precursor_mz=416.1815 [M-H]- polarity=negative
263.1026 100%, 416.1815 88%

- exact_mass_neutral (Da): 417.1900
- Molecular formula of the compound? C21H27N3O6
- Ring/double-bond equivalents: 10
- Structural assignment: COc1ccc(NC(=O)Cn2cc(OC)c(=O)cc2CN2CCOCC2)cc1OC
- Instrument: Orbitrap ID-X
- CE: 20% (normalized)
